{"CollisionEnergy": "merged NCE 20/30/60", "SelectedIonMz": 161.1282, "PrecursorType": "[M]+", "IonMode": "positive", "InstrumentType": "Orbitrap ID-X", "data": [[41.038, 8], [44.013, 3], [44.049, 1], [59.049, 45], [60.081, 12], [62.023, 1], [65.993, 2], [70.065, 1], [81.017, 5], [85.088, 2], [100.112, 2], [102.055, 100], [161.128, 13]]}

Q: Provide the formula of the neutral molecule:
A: C7H17N2O2+
Q: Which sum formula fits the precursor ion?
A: C7H17N2O2+
Q: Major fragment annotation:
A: 102.055 C4H8NO2+, 60.081 C3H10N+, 59.049 C3H7O+, 44.013 CH2NO+, 41.038 C3H5+
Q: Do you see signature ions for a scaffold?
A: 60.081 = protonated trimethylamine
Q: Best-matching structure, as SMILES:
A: C[N+](C)(C)CC(C)OC(N)=O
Q: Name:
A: bethanechol
